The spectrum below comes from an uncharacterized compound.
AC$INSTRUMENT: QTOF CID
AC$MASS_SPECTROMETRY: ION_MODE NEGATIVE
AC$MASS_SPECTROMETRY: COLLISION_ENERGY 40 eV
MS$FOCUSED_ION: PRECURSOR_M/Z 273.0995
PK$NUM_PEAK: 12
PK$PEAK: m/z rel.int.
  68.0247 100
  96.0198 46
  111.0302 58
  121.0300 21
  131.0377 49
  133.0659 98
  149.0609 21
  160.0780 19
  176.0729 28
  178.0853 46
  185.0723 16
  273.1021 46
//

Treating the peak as [M-H]- leaves a neutral of 273.0995 + 1.0073 = 274.1068 Da.
26 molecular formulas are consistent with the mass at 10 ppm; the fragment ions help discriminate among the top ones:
C13H14N4O3 +0.7 ppm, 100%
C10H15FN4O4 -3.5 ppm, 100%
C8H15ClN8O +3.8 ppm, 100%
Parsimony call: C13H14N4O3 (+0.7 ppm, RDBE 9) beats C10H15FN4O4, which covers the fragments equally but needs more heteroatom kinds.
Main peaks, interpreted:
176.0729 C10H10NO2-, loss of C3H3N3O
149.0609 C9H9O2-, loss of C4H4N4O
133.0659 C9H9O-, loss of C4H4N4O2
121.0300 C7H5O2-, loss of C6H8N4O
111.0302 C3H3N4O-, loss of C10H10O2
96.0198 C3H2N3O-, loss of C10H11NO2
68.0247 C2H2N3-, loss of C11H11NO3
Possible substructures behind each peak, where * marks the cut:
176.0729 *NCc1cccc2c1OCCCO2
149.0609 *c1cccc2c1OCCCO2
111.0302 *NC(=O)c1c[nH]nn1
96.0198 *C(=O)c1c[nH]nn1
Identified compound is N-[(3,4-dihydro-2H-1,5-benzodioxepin-6-yl)methyl]-1H-1,2,3-triazole-4-carboxamide; C13H14N4O3; C(=O)(NCc1cccc2c1OCCCO2)c1c[nH]nn1
